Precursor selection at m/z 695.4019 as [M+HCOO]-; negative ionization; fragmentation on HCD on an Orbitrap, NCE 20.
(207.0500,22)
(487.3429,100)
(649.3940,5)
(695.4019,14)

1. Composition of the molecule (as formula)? C36H58O10
2. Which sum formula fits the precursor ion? C37H59O12-
3. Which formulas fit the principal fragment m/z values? 649.3940 C36H57O10-; 487.3429 C30H47O5-
4. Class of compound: Prenol lipids / Terpene glycosides
5. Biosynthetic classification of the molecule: Terpenoids > Triterpenoids
6. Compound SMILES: CC1CCC2(C(=O)OC3OC(CO)C(O)C(O)C3O)CCC3(C)C(=CCC4C5(C)CCC(O)C(C)(CO)C5CCC43C)C2C1(C)O
7. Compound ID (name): Pedunculoside
8. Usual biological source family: Aquifoliaceae
